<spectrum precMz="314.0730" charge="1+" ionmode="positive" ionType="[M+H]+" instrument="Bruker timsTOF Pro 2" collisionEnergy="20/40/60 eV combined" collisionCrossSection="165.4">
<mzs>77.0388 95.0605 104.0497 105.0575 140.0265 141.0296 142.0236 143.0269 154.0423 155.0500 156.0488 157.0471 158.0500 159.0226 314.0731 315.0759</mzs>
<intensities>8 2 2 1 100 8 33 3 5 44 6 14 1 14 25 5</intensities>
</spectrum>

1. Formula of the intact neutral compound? C13H16ClN3O2S
2. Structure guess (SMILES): c1(Cl)ccccc1N(CC)S(=O)(=O)c1cn(C)c(C)n1
